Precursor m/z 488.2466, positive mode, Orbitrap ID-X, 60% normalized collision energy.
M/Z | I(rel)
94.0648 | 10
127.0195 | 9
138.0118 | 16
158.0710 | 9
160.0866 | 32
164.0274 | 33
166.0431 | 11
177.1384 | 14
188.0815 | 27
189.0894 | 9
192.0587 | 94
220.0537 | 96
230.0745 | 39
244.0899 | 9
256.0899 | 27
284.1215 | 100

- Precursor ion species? [M+H]+
- If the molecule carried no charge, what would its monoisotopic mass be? 487.2406
- What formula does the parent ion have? C28H34N5OS+
- Fragment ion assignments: 284.1215 C16H18N3S+; 220.0537 C10H10N3OS+; 192.0587 C9H10N3S+
- Peak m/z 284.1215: C16H18N3S+
- Loss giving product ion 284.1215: C12H16N2O
- Deduce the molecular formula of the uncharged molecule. C28H33N5OS
- Double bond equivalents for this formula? 15
- So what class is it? Organoheterocyclic compounds > Diazinanes > Piperazines
- Which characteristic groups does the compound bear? amide, aniline nitrogen, benzene ring, piperidine, piperazine
- Identify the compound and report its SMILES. Cc1ccc(Sc2nccnc2N2CCCC(C(=O)N3CCN(c4cccc(C)c4)CC3)C2)cc1
- Compound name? 2-{3-[4-(3-METHYLPHENYL)PIPERAZINE-1-CARBONYL]PIPERIDIN-1-YL}-3-[(4-METHYLPHENYL)SULFANYL]PYRAZINE
